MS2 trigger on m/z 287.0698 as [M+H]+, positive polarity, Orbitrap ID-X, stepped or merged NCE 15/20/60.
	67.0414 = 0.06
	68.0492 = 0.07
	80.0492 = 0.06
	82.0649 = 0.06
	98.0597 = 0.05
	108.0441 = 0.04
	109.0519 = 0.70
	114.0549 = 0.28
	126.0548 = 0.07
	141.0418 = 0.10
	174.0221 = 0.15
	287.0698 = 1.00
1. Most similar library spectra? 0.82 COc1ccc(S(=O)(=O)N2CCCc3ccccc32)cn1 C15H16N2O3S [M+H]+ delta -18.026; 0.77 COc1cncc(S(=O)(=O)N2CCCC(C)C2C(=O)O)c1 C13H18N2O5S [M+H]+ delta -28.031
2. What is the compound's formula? C11H14N2O5S
3. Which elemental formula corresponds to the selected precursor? C11H15N2O5S+
4. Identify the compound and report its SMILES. C=CCN(CC(=O)O)S(=O)(=O)c1cncc(OC)c1
